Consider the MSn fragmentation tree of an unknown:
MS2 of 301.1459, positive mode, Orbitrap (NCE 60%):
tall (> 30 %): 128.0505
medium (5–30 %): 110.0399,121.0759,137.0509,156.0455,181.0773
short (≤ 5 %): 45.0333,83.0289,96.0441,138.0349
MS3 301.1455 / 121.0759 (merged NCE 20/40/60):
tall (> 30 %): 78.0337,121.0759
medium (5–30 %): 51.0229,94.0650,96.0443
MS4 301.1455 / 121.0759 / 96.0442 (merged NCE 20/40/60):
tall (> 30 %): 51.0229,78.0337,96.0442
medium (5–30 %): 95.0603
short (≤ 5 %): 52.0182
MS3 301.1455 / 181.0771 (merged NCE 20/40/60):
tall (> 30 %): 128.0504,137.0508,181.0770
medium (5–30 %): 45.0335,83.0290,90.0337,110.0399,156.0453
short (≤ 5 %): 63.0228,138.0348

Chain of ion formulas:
C16H18FN4O+, minus C9H9FN2O gives C7H9N2+
C16H18FN4O+, minus C7H8N2 gives C9H10FN2O+
{"adduct": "[M+H]+", "formula": "C16H17FN4O", "smiles": "Cc1nc(C(=O)N2CCN(c3ccccn3)CC2)ccc1F"}
